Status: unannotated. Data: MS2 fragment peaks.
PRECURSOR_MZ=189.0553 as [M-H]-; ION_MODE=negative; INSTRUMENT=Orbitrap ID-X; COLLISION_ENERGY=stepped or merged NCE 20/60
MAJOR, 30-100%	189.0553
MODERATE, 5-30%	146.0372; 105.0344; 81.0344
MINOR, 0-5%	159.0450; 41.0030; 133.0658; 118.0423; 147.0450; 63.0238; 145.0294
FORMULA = C11H10O3
SMILES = Cc1cc2c(C)cc(O)cc2c(=O)o1
